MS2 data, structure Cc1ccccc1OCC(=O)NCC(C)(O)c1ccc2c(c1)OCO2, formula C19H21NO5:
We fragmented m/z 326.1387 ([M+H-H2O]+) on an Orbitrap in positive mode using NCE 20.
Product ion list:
STRONG [above 30% of base peak]: 121.064 [C8H9O+], 149.059 [C9H9O2+], 178.086 [C10H12NO2+], 190.086 [C11H12NO2+], 298.144 [C18H20NO3+], 326.137 [C19H20NO4+]
MEDIUM [5-30%]: 161.059 [C10H9O2+], 173.059 [C11H9O2+], 200.070 [C12H10NO2+], 201.078 [C12H11NO2+], 218.081 [C12H12NO3+], 219.089 [C12H13NO3+], 291.102 [C19H15O3+], 308.128 [C19H18NO3+]
WEAK [below 5%]: 160.075 [C10H10NO+]
